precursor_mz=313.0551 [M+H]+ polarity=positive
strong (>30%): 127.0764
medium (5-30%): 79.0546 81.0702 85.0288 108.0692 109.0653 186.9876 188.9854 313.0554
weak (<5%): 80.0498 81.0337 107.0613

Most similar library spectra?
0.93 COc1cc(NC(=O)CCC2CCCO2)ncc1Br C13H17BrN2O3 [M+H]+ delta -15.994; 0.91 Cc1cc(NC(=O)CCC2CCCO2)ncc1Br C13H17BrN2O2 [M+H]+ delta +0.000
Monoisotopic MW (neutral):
312.0473
Deduce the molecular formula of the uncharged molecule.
C13H17BrN2O2
Name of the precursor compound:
N-(3-bromo-5-methylpyridin-2-yl)-3-(oxolan-2-yl)propanamide
Proposed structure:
Cc1cnc(NC(=O)CCC2CCCO2)c(Br)c1
Which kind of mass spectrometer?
Bruker timsTOF Pro 2
Energy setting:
20/40/60 eV combined
CCS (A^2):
157.5
